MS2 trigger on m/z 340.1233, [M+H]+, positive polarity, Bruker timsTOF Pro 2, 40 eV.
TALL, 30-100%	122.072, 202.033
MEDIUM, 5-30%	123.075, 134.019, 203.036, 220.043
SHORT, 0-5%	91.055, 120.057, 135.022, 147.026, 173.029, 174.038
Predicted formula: C17H17N5OS. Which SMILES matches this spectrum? O=C(NC1CCCn2ncnc21)c1csc(Cc2ccccc2)n1.
